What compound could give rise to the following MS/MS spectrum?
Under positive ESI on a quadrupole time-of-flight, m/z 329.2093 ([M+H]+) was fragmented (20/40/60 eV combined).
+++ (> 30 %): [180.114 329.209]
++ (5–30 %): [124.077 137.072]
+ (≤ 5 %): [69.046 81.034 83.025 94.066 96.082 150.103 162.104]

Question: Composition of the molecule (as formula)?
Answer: C17H24N6O
Question: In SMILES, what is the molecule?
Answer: o1nc(C)nc1C1CCCN(Cc2nnc(C3CC3)n2C2CC2)C1
